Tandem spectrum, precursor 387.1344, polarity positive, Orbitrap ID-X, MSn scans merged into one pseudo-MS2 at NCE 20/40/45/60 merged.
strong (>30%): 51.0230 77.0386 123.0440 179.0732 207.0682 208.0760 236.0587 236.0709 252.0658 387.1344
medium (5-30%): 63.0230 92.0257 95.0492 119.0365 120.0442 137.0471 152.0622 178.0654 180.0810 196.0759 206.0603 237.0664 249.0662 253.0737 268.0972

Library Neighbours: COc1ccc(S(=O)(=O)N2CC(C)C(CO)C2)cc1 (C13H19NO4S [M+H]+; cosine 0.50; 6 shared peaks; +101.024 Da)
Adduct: [M+H]+
Formula: C23H18N2O4
Diagnostic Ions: 77.0386 = phenyl
Groups: phenol; methoxy; benzene ring; pyrimidine
Smiles: C(=Cc1ccc(O)c(O)c1)c1nc2ccccc2c(=O)n1-c1ccccc1OC
